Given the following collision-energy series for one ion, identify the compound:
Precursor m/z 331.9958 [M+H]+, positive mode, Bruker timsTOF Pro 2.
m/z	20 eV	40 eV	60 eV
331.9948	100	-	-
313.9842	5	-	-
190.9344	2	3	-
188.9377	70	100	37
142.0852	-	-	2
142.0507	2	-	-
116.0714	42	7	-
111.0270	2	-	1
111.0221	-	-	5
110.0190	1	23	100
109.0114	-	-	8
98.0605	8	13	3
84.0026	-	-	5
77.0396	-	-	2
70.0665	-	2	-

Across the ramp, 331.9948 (C12H15BrNO3S+) is the base peak at the low end and 110.0190 (C6H6S+) at the high end.
fragments	188.9377 C6H6BrS+; 116.0714 C5H10NO2+; 110.0190 C6H6S+; 98.0605 C5H8NO+
formula	C12H14BrNO3S
smiles	Brc1ccc(C(C)C(=O)N2CCC(C(=O)O)C2)s1
